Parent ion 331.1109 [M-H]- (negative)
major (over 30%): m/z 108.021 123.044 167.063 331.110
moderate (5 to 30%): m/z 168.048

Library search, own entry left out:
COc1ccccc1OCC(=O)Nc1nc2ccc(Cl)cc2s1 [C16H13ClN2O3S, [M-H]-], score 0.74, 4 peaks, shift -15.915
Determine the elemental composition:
C17H20N2O3S
Fragment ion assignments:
167.063 C8H11N2S-, 123.044 C7H7O2-, 108.021 C6H4O2-
Annotated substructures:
amide, methoxy, benzene ring, thiazole
Report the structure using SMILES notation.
COc1ccc(OCC(=O)Nc2nc3c(s2)CC(C)CC3)cc1
State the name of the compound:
2-(4-methoxyphenoxy)-N-(6-methyl-4,5,6,7-tetrahydro-1,3-benzothiazol-2-yl)acetamide
Instrument:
Orbitrap ID-X
Which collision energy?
NCE 30
